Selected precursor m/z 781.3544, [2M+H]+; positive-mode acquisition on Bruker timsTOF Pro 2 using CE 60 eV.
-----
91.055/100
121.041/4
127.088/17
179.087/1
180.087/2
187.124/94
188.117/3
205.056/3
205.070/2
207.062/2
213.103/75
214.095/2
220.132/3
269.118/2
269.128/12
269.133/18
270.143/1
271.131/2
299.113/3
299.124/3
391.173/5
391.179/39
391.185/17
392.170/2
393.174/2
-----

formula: C19H26N4O3S
precursor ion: C38H53N8O6S2+
fragments: 213.103 C13H13N2O+, 187.124 C12H15N2+, 127.088 C6H11N2O+, 121.041 C6H5N2O+, 91.055 C7H7+
diagnostic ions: 91.055 = benzyl/tropylium
groups: amide, sulfonamide, benzene ring, pyrrolidine, pyrazole
smiles: CS(=O)(=O)N1CCCC1CNC(=O)c1cnn(Cc2ccccc2)c1CC
